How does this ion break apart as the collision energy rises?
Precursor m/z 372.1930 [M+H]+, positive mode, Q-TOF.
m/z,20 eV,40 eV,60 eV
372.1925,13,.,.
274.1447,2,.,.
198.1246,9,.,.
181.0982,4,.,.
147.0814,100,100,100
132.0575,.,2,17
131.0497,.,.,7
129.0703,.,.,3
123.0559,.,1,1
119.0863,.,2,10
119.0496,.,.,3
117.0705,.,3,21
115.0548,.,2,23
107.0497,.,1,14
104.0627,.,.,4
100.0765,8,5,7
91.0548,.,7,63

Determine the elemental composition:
C20H25N3O4
Structure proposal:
CCc1noc(C2(NC(=O)C3CCc4cccc(OC)c43)CCOCC2)n1
